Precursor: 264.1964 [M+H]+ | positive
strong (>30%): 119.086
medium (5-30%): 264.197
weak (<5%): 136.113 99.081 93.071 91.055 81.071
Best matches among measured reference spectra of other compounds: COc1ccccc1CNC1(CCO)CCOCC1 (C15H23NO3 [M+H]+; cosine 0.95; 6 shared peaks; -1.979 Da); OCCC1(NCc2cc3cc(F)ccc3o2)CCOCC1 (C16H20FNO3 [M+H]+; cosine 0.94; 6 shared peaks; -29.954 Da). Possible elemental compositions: C9H25N7S (-0.3 ppm), C13H26FNO3 (-2.1 ppm), C16H25NO2 (+2.3 ppm), C11H26ClN5 (+5.5 ppm), C9H22FN7O (+8.1 ppm). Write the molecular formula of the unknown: C16H25NO2. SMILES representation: Cc1cccc(C)c1CNC1(CCO)CCOCC1. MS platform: Bruker timsTOF Pro 2. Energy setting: 20 eV. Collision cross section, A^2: 161.5.
